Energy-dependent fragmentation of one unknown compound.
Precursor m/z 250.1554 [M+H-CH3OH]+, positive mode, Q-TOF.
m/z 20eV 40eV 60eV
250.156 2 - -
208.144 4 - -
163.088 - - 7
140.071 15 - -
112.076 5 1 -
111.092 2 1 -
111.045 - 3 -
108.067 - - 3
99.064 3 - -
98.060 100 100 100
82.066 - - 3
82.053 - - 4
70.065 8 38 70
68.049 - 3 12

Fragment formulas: 140.071 C7H10NO2+; 98.060 C5H8NO+; 70.065 C4H8N+; 68.049 C4H6N+. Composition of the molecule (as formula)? C14H23N3O3. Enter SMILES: CCC(CC)(OC)c1noc(C2CCN(C(C)=O)C2)n1.
